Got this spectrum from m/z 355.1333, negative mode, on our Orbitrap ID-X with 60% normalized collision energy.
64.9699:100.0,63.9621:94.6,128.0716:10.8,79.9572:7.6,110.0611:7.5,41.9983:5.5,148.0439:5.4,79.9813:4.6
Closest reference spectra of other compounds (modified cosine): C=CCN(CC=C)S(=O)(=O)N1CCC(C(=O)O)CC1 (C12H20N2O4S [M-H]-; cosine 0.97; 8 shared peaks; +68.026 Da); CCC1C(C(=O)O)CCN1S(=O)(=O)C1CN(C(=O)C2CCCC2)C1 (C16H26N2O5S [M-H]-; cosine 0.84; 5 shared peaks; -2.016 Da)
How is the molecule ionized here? [M-H]-
Molecule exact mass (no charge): 356.1406
Which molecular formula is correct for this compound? C16H24N2O5S
Molecular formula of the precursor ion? C16H23N2O5S-
Assigned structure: COCCN(Cc1ccccc1)S(=O)(=O)N1CCC(C(=O)O)CC1
